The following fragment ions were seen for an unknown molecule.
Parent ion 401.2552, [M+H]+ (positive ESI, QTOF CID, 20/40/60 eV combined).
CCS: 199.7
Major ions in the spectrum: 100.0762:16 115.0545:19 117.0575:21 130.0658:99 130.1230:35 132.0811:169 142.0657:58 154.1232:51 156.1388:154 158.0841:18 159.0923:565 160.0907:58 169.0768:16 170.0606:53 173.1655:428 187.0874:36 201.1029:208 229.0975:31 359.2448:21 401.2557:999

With [M+H]+ as the ion type, we get M = 401.2552 - 1.0073 = 400.2479.
Note: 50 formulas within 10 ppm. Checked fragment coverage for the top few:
C15H32N10OS -0.5 ppm, 79%
C22H32N4O3 +1.2 ppm, 97%
C16H33N8O2P +3.8 ppm, 78%
C15H29FN10O2 +5.1 ppm, 78%
C20H31F3N4O +7.3 ppm, 78%
The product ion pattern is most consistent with C22H32N4O3 (mass error +1.2 ppm, RDBE 9).
Reading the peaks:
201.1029 C12H13N2O+, loss of C10H20N2O2
173.1655 C9H21N2O+, loss of C13H12N2O2
159.0923 C10H11N2+, loss of C12H22N2O3; tryptophan immonium
156.1388 C9H18NO+, loss of C13H15N3O2
142.0657 C10H8N+, loss of C12H25N3O3
132.0811 C9H10N+, loss of C13H23N3O3
130.0658 C9H8N+, loss of C13H25N3O3; indolylmethyl (quinolinium)
Likely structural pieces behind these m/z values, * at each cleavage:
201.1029 *C(Cc1c[nH]c2ccccc12)NC(C)=O
173.1655 *NCC1CN(CC(C)C)CCO1
159.0923 *NC(*)Cc1c[nH]c2ccccc12
156.1388 *CC1CN(CC(C)C)CCO1
Annotated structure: 2-acetamido-3-(1H-indol-3-yl)-N-{[4-(2-methylpropyl)morpholin-2-yl]methyl}propanamide (C22H32N4O3), c1ccc2[nH]cc(CC(NC(C)=O)C(=O)NCC3CN(CC(C)C)CCO3)c2c1
